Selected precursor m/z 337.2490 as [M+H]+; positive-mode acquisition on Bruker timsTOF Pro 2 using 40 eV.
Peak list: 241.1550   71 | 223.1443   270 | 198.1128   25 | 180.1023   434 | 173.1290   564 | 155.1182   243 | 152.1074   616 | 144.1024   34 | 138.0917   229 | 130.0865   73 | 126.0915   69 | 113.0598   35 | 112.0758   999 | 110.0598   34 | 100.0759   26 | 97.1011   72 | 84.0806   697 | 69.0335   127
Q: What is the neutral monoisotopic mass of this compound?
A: 336.2413
Q: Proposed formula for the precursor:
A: C19H33N2O3+
Q: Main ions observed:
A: 180.1023 C10H14NO2+; 173.1290 C8H17N2O2+; 152.1074 C9H14NO+; 112.0758 C6H10NO+; 84.0806 C5H10N+
Q: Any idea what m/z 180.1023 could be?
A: C10H14NO2+
Q: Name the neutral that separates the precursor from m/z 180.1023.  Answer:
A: C9H19NO
Q: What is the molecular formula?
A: C19H32N2O3
Q: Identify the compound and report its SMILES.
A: O=C(NCCOC1CCCCCC1)C1CCCN(C(=O)C2CC2)C1
Q: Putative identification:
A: N-[2-(cycloheptyloxy)ethyl]-1-cyclopropanecarbonylpiperidine-3-carboxamide
